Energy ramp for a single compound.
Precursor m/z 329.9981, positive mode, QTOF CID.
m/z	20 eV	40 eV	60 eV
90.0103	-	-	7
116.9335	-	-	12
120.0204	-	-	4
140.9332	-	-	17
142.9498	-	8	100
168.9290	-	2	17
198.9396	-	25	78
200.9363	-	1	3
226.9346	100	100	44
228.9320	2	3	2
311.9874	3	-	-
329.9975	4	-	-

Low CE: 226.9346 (C8H4BrO3+) most intense. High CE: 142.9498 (C5H4Br+) most intense.
Q: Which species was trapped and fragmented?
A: [M+H]+
Q: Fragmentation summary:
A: 226.9346 C8H4BrO3+, 198.9396 C7H4BrO2+, 168.9290 C6H2BrO+, 142.9498 C5H4Br+, 140.9332 C5H2Br+
Q: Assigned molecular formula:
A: C12H12BrNO5
Q: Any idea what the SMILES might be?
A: CN(CCC(=O)O)C(=O)c1cc2c(cc1Br)OCO2
